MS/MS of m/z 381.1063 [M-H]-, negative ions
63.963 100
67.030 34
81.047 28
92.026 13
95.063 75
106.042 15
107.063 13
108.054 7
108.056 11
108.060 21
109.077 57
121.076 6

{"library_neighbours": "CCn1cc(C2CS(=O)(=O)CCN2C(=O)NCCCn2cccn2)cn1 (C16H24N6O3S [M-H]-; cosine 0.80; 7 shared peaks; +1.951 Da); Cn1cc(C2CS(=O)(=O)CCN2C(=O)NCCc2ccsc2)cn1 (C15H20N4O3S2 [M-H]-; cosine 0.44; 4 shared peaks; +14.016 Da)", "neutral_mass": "382.1133", "formula": "C16H22N4O3S2", "fragments": "109.077 C6H9N2-, 95.063 C5H7N2-, 63.963 O2S-", "smiles": "C1CN(C(=O)NCCc2ccsc2)C(c2cnn(CC)c2)CS1(=O)=O", "name": "3-(1-ethyl-1H-pyrazol-4-yl)-1,1-dioxo-N-[2-(thiophen-3-yl)ethyl]-1lambda6-thiomorpholine-4-carboxamide", "instrument": "Bruker timsTOF Pro 2", "collision_energy": "60 eV", "ccs": "187.0"}
